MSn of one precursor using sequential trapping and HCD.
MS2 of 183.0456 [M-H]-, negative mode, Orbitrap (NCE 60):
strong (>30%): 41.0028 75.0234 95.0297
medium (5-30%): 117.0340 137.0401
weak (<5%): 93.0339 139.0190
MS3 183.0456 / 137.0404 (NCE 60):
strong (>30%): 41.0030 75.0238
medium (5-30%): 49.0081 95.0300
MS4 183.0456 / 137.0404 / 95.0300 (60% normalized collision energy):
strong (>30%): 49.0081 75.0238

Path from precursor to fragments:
C9H8FO3-, minus CH2O2 gives C8H6FO-, minus C2H2O gives C6H4F-
What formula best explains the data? C9H9FO3. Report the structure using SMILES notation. c1(F)cccc(C(C)(O)C(=O)O)c1.
